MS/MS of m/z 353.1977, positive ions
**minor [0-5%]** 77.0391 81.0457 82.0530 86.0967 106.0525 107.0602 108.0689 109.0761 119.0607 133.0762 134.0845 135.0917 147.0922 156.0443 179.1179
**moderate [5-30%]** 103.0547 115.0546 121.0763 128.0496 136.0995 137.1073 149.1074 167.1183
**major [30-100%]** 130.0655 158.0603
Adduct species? [M+H]+. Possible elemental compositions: C14H30Cl2N6 (-1.4 ppm), C20H24N4O2 (+1.4 ppm), C15H24F4N4O (+5.1 ppm), C17H30F2O3S (+5.8 ppm); 40 CHNOPSFCl formulas within 10 ppm. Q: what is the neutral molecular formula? C20H24N4O2. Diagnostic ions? 77.0391 = phenyl. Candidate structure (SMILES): CCn1ccnc1C1OCCC1CNCc1cc2ccccc2nc1O. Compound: 3-[({[(2R,3S)-2-(1-ethyl-1H-imidazol-2-yl)oxolan-3-yl]methyl}amino)methyl]quinolin-2-ol. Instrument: Bruker timsTOF Pro 2. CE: 60 eV. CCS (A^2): 186.4.
